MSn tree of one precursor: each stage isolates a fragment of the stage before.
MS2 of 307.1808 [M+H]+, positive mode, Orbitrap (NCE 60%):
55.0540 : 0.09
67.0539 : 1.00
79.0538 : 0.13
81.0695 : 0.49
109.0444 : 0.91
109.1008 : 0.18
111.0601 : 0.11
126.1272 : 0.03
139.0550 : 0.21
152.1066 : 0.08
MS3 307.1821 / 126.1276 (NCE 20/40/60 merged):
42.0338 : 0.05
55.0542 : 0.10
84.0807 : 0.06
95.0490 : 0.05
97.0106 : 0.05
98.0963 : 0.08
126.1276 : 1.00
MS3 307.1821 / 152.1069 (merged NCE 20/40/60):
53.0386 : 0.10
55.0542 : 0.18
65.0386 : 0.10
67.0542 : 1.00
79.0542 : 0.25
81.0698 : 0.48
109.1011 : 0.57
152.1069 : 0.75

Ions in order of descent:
C17H24FN2O2+, minus C9H8FNO2 gives C8H16N+
C17H24FN2O2+, minus C8H10FNO gives C9H14NO+
Which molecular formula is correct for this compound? C17H23FN2O2
Deduced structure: COc1ccc(F)cc1CNC(=O)N1CCC2(CCC2)CC1
What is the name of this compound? N-[(5-fluoro-2-methoxyphenyl)methyl]-7-azaspiro[3.5]nonane-7-carboxamide
